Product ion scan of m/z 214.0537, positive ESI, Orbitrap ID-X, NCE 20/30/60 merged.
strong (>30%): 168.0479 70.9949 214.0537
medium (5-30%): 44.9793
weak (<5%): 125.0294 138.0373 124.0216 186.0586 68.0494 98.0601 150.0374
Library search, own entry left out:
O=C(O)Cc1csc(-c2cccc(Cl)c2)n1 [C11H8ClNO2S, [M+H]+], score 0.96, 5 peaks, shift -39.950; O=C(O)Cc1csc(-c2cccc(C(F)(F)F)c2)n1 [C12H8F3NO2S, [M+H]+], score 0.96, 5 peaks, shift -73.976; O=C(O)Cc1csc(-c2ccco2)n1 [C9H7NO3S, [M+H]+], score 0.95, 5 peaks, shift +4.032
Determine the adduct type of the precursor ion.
[M+H]+
Formula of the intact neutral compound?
C9H11NO3S
Determine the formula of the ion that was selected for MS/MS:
C9H12NO3S+
Enter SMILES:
O=C(O)Cc1csc(C2CCOC2)n1
